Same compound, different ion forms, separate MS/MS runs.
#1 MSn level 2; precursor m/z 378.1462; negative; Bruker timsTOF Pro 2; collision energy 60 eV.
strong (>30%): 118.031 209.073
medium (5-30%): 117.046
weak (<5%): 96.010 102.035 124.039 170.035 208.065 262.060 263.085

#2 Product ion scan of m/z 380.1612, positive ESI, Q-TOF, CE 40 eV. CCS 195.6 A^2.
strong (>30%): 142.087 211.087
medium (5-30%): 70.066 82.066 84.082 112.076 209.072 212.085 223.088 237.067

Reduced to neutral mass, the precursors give 379.1535 from 378.1462 as [M-H]-; 379.1539 from 380.1612 as [M+H]+.
formula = C21H21N3O4
fragments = from the [M+H]+ precursor, 237.067 C14H9N2O2+; 211.087 C13H11N2O+; 142.087 C7H12NO2+; 112.076 C6H10NO+; 84.082 C5H10N+
name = methyl 3-{[4-(1,3-benzoxazol-2-yl)phenyl]carbamoyl}piperidine-1-carboxylate
smiles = COC(=O)N1CCCC(C(=O)Nc2ccc(-c3nc4ccccc4o3)cc2)C1
